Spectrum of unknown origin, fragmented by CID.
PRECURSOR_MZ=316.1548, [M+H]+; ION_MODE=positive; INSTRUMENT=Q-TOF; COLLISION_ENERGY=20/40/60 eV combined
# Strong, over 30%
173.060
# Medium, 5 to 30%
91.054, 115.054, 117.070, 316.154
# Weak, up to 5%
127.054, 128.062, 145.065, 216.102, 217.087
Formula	C18H21NO4
Smiles	Cc1c(C(=O)N2CCOC3COCCC32)oc2c(C)cccc12
